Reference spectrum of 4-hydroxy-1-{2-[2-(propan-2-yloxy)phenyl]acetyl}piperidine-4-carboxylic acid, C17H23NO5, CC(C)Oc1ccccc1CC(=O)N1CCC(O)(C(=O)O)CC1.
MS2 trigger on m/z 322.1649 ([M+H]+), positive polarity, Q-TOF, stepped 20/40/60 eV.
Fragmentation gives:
322.1650 45 C17H24NO5+
280.1181 100 C14H18NO5+
202.1347 9
146.0815 97 C6H12NO3+
135.0443 16 C8H7O2+
128.0708 19 C6H10NO2+
110.0602 30 C6H8NO+
107.0492 84 C7H7O+
100.0756 8 C5H10NO+
99.0440 9 C5H7O2+
98.0599 3 C5H8NO+
83.0491 4 C5H7O+
82.0650 12 C5H8N+
79.0541 20 C6H7+
77.0385 22 C6H5+
CCS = 176.2
